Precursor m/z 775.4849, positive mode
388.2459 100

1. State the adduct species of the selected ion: [2M+H]+
2. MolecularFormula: C19H29N7O2
3. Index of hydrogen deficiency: 9
4. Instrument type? Bruker timsTOF Pro 2
5. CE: 20 eV
6. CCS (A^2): 287.5
